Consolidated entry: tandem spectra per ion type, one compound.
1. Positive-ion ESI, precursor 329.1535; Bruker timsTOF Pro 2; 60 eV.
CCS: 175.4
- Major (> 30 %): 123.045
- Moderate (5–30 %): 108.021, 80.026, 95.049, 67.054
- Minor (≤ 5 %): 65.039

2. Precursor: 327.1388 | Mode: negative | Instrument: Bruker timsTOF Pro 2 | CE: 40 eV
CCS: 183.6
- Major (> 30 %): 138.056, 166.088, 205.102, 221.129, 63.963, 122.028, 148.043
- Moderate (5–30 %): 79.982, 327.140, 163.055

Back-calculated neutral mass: 328.1462 from 329.1535 as [M+H]+; 328.1461 from 327.1388 as [M-H]-.
Q: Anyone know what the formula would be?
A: C15H24N2O4S
Q: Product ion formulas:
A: from the [M-H]- precursor, 221.129 C12H17N2O2-, 205.102 C8H17N2O2S-, 166.088 C9H12NO2-, 138.056 C7H8NO2-, 63.963 O2S-
Q: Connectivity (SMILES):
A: CCCS(=O)(=O)NC1CCN(C(=O)c2ccoc2CC)CC1
